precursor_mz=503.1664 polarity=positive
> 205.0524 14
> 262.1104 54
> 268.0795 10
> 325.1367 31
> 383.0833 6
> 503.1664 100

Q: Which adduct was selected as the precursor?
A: [M+H]+
Q: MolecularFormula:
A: C28H27ClN4OS
Q: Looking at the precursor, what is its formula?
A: C28H28ClN4OS+
Q: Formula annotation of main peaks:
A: 325.1367 C19H21N2OS+; 268.0795 C16H14NOS+; 262.1104 C14H17ClN3+; 205.0524 C11H10ClN2+
Q: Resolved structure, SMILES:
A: Cc1ccc(NCCN(C)CCNc2ccnc3cc(Cl)ccc23)c2c(=O)c3ccccc3sc12
Q: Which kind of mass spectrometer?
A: Orbitrap ID-X
Q: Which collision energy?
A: 20% (normalized)
